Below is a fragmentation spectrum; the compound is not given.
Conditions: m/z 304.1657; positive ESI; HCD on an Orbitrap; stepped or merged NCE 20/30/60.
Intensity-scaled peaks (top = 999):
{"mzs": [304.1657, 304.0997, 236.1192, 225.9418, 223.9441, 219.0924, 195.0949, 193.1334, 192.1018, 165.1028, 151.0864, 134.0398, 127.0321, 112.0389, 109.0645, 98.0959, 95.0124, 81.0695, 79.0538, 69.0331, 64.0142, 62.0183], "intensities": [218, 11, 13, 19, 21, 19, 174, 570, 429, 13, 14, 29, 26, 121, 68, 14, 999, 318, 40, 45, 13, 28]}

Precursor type [M+H]+; M(neutral) = 304.1657 - 1.0073 = 303.1584 Da.
At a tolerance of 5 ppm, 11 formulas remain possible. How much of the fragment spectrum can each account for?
C16H21N3O3 +0.4 ppm, 88%
C9H21N9OS -1.8 ppm, 33%
C11H22ClN7O +3.3 ppm, 51%
C13H22FN3O4 -3.3 ppm, 74%
C10H22N7O2P +3.8 ppm, 88%
Parsimony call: C16H21N3O3 (+0.4 ppm, RDBE 8) beats C10H22N7O2P, which covers the fragments equally but needs more heteroatom kinds.
Going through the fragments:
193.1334 C11H17N2O+, loss of C5H5NO2
192.1018 C11H14NO2+, loss of C5H8N2O
112.0389 C5H6NO2+, loss of C11H16N2O
95.0124 C5H3O2+, loss of C11H19N3O
81.0695 C6H9+, loss of C10H13N3O3
Our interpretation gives N-{1-[3-(PROPAN-2-YL)-1,2,4-OXADIAZOL-5-YL]CYCLOHEXYL}FURAN-3-CARBOXAMIDE (C16H21N3O3): CC(C)c1noc(C2(NC(=O)c3ccoc3)CCCCC2)n1
